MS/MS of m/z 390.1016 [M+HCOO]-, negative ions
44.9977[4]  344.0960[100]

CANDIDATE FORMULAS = C18H19NO4S (-0.2 ppm), C16H21F2NOS2 (+0.4 ppm), C13H22F3NO2S2 (-2.9 ppm), C13H19F4NO3S (+3.5 ppm), C11H22ClFN3O4P (+3.9 ppm); 39 CHNOPSFCl formulas within 5 ppm
FORMULA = C18H19NO4S
PRECURSOR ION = C19H20NO6S-
FRAGMENTS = 344.0960 C18H18NO4S-; 44.9977 CHO2-
NEUTRAL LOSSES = CH2O2 (formic acid from the adduct) to 344.0960
SMILES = COC(=O)c1ccc(C(=O)NCC2(O)CCCc3sccc32)cc1
NAME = methyl 4-{[(4-hydroxy-4,5,6,7-tetrahydro-1-benzothiophen-4-yl)methyl]carbamoyl}benzoate
INSTRUMENT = Orbitrap ID-X
COLLISION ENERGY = NCE 15
